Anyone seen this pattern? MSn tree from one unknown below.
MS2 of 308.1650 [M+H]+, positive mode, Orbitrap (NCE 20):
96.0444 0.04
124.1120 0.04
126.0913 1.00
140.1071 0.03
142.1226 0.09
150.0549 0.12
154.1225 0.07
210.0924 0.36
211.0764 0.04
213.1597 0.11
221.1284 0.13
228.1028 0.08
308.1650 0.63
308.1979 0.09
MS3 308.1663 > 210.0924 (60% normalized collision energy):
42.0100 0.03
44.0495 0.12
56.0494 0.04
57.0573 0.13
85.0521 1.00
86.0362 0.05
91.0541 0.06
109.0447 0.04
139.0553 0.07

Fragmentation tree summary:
C17H23FNO3+ -(C6H10O)-> C11H13FNO2+
Question: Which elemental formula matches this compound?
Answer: C17H22FNO3
Question: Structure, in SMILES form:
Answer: Cc1ccc(F)c(OCC(=O)N2CCOC3CCCCC32)c1
